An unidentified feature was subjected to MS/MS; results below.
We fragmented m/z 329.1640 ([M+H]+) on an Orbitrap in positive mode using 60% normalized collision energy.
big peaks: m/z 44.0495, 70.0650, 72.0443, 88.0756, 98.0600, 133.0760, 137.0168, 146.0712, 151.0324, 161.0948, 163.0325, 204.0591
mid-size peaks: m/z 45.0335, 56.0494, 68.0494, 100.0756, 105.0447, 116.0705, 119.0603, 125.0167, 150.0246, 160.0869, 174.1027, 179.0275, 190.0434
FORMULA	C14H24N4O3S
SMILES	CC(C)NS(=O)(=O)c1cnccc1N1CCN(CCO)CC1
NAME	4-[4-(2-hydroxyethyl)-1-piperazinyl]-N-isopropyl-3-pyridinesulfonamide
